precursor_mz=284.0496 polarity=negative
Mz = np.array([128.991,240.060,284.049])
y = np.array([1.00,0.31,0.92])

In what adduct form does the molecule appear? [M-H]-. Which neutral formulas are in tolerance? C13H13ClFNO3 (+0.3 ppm), C9H14F3N3S2 (-4.4 ppm), C8H16ClN3O4S (+6.6 ppm), C7H16N3O5PS (+7.2 ppm), C19H8FNO (-7.4 ppm); 41 CHNOPSFCl formulas within 10 ppm. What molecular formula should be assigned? C13H13ClFNO3. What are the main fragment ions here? 240.060 C12H12ClFNO-; 128.991 C6H3ClF-. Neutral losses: CO2 (carbon dioxide) to 240.060. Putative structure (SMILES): N1(C(=O)c2cc(Cl)ccc2F)CCC(C)(C(=O)O)C1. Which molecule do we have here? 1-(5-chloro-2-fluorobenzoyl)-3-methylpyrrolidine-3-carboxylic acid. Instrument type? Bruker timsTOF Pro 2. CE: 20 eV. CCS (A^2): 165.4.
